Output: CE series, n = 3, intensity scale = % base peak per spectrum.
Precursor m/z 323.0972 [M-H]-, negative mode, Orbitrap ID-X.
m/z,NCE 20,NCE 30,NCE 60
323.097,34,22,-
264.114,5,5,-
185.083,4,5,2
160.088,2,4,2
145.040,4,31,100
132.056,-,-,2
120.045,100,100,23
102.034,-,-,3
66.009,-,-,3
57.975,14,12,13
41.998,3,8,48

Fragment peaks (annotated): 120.045 C7H6NO-, 57.975 CNS-, 41.998 CNO-
What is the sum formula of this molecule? C17H16N4OS
Please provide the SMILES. O=C(NC(=S)NC1=NN(c2ccccc2)CC1)c1ccccc1
